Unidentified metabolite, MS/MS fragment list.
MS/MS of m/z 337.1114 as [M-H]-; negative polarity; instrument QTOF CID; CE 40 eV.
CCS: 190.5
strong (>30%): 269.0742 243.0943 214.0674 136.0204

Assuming [M-H]-, what neutral mass results? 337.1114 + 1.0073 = 338.1187 Da.
Accurate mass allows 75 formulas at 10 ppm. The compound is C18H15FN4O2 (+2.3 ppm, 13 rings plus double bonds).
Fragment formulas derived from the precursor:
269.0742 C15H10FN2O2-, loss of C3H4N2
243.0943 C14H12FN2O-, loss of C4H2N2O
214.0674 C13H9FNO-, loss of C5H5N3O
136.0204 C7H3FNO-, loss of C11H11N3O
Formula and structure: C18H15FN4O2; O=C(Nc1ccc(F)cc1)c1ccc(CNC(=O)c2cc[nH]n2)cc1
